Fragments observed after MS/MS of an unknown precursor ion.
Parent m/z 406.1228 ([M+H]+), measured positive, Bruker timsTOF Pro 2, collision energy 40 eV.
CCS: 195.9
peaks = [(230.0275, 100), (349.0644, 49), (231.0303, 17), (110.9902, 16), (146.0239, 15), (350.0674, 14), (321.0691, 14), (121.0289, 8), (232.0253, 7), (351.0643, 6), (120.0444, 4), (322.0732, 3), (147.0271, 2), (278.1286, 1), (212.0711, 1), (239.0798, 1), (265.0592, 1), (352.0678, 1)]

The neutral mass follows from [M+H]+ as 406.1228 - 1.0073 = 405.1155 Da.
Mass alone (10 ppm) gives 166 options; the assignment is C22H19N3O3S, error +2.0 ppm, RDBE 15.
Fragments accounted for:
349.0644 C19H13N2O3S+, loss of C3H7N
321.0691 C18H13N2O2S+, loss of C4H7NO
230.0275 C12H8NO2S+, loss of C10H12N2O
146.0239 C8H4NO2+, loss of C14H16N2OS
120.0444 C7H6NO+, loss of C15H14N2O2S
110.9902 C5H3OS+, loss of C17H17N3O2
Which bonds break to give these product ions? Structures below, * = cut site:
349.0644 *C(=O)c1cccc(NC(=O)c2ccc(NC(=O)c3cccs3)cc2)c1
321.0691 *c1cccc(NC(=O)c2ccc(NC(=O)c3cccs3)cc2)c1
230.0275 *C(=O)c1ccc(NC(=O)c2cccs2)cc1
110.9902 *C(=O)c1cccs1
It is N-(4-{[3-(cyclopropylcarbamoyl)phenyl]carbamoyl}phenyl)thiophene-2-carboxamide, C22H19N3O3S; SMILES string O=C(Nc1cccc(C(=O)NC2CC2)c1)c1ccc(NC(=O)c2cccs2)cc1.
Other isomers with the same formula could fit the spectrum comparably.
